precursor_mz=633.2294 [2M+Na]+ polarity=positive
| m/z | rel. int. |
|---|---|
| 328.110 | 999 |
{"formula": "C15H19N3O2S", "instrument": "Bruker timsTOF Pro 2", "collision_energy": "60 eV", "ccs": "247.1"}
